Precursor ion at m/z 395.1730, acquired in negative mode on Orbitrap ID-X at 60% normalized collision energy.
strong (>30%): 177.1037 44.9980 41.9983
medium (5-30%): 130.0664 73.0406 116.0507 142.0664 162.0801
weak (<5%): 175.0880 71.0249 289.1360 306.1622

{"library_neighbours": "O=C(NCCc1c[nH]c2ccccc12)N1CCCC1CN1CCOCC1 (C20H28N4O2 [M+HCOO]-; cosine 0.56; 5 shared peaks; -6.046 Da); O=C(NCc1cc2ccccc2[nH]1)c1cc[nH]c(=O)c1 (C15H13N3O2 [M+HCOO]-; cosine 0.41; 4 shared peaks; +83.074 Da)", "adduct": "[M+HCOO]-", "candidate_formulas": "C13H22N10S (-0.5 ppm), C20H22N4O2 (+1.5 ppm), C20H30OS2 (+2.8 ppm); 23 CHNOPSFCl formulas within 5 ppm", "formula": "C20H22N4O2", "precursor_ion": "C21H23N4O4-", "diagnostic_ions": "41.9983 = cyanate", "groups": "amide, urea, benzene ring, indole", "smiles": "c1[nH]c2ccccc2c1CC(NC(N)=O)C(=O)NC(C)c1ccccc1"}
